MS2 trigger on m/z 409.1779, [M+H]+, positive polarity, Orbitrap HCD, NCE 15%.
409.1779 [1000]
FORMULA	C21H21FN6O2
PRECURSOR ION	C21H22FN6O2+
